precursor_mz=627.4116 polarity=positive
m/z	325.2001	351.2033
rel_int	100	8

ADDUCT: [2M+Na]+
NEUTRAL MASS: 302.2107
FORMULA: C17H26N4O
INSTRUMENT: Bruker timsTOF Pro 2
COLLISION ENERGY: 40 eV
CCS: 250.0
